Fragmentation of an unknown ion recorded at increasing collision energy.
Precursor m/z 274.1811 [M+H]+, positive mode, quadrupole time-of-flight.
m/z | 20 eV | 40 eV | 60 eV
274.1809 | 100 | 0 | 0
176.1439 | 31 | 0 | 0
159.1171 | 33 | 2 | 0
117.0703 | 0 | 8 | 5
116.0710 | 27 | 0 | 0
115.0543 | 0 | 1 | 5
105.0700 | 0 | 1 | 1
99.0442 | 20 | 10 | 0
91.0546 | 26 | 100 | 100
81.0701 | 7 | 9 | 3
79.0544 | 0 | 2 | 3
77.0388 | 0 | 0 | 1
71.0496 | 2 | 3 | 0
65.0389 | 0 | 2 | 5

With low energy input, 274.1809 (C17H24NO2+) is the prominent product ion; with high energy input, 91.0546 (C7H7+) is.
{"fragments": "176.1439 C12H18N+, 159.1171 C12H15+, 116.0710 C5H10NO2+, 99.0442 C5H7O2+, 91.0546 C7H7+", "formula": "C17H23NO2", "name": "N-[(1-phenylcyclopentyl)methyl]oxolane-3-carboxamide", "smiles": "O=C(NCC1(c2ccccc2)CCCC1)C1CCOC1"}
